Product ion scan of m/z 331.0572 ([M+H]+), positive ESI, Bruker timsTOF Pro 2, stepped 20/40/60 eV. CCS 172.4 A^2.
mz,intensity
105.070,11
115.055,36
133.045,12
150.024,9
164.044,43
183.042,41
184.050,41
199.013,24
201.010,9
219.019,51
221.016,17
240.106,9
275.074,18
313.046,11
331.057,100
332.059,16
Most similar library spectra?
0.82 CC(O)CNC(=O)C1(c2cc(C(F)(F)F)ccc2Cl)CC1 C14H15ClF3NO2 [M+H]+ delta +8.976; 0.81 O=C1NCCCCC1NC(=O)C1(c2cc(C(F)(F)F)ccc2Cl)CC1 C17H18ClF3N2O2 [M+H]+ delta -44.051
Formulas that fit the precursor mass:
C13H10ClF3N4O (+1.2 ppm), C11H14F4N2OS2 (+4.7 ppm), C10H16F2N2O4S2 (-6.2 ppm), C18H12F2O2S (-8.1 ppm); 105 CHNOPSFCl formulas within 10 ppm
Which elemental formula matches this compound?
C13H10ClF3N4O
Note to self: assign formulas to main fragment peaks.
313.046 C13H9ClF3N4+, 275.074 C13H9F2N4O+, 219.019 C10H7ClF3+, 183.042 C10H6F3+, 115.055 C9H7+
Functional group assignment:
amide; benzene ring; trifluoromethyl; aryl chloride
Candidate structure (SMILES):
Clc1ccc(C(F)(F)F)cc1C1(C(=O)Nc2nnc[nH]2)CC1
